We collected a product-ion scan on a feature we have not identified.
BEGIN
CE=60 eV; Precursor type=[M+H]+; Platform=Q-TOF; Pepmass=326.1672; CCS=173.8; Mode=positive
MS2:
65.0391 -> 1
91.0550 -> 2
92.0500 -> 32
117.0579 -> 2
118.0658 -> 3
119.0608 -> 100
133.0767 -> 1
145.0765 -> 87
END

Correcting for [M+H]+, the parent compound comes out at 326.1672 - 1.0073 = 325.1599 Da.
Mass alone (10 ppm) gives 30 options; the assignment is C19H20FN3O, error +2.7 ppm, RDBE 11.
Taking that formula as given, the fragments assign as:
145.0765 C9H9N2+, loss of C10H12FNO
119.0608 C7H7N2+, loss of C12H14FNO
Substructure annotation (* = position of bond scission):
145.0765 *Cc1cn2cccc(C)c2n1
119.0608 *c1cn2cccc(*)c2n1
Annotation: Cc1cccn2cc(CN3CC(O)CC3c3cccc(F)c3)nc12, C19H20FN3O
